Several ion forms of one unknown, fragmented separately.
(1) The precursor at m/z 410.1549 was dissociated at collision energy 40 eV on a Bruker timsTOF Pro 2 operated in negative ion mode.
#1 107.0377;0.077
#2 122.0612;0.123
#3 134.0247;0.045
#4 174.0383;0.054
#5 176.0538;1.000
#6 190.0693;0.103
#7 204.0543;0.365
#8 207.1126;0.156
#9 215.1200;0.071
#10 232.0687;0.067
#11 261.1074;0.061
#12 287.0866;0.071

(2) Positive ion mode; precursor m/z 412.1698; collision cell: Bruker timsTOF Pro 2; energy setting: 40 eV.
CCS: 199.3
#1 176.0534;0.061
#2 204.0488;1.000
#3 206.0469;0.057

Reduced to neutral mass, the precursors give 411.1622 from 410.1549 as [M-H]-; 411.1625 from 412.1698 as [M+H]+.
{"formula": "C22H25N3O3S", "fragments": "from the [M+H]+ precursor, 204.0488 C11H10NOS+, 176.0534 C10H10NS+", "smiles": "CCN(CC(=O)Nc1cccc(OC)c1)C(=O)c1sc2nc(C)cc(C)c2c1C"}
